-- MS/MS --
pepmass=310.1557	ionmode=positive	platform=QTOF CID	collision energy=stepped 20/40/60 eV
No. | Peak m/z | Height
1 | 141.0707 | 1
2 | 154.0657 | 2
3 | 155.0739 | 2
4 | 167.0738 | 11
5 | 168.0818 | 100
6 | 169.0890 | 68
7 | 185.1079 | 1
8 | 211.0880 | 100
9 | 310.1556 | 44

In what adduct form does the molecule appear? [M+H]+. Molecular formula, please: C18H19N3O2. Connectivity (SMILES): c1cc(CNC(=O)C2CCCNC2=O)ccc1-c1cccnc1.
